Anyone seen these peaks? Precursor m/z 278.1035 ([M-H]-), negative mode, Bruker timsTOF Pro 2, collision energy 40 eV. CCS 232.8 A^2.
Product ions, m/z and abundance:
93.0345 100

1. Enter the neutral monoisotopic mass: 279.1107
2. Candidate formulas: C14H17NO5 (+0.4 ppm), C15H13N5O (-4.4 ppm), C7H15ClFN9 (-5.4 ppm), C12H16F3NO3 (+9.1 ppm); 19 CHNOPSFCl formulas within 10 ppm
3. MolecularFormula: C14H17NO5
4. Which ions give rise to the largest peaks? 93.0345 C6H5O-
5. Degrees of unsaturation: 7
6. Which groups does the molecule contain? carboxylic acid, amide, benzene ring, morpholine
7. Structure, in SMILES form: c1ccc(OCCC(=O)N2CCOCC2C(=O)O)cc1
